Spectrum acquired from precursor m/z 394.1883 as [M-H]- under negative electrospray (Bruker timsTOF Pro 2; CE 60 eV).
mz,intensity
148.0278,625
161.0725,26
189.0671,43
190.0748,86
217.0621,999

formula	C21H25N5O3
name	N-[4-methoxy-3-(2-oxopyrrolidin-1-yl)phenyl]-1-(pyrimidin-2-yl)piperidine-4-carboxamide
smiles	COc1ccc(NC(=O)C2CCN(c3ncccn3)CC2)cc1N1CCCC1=O
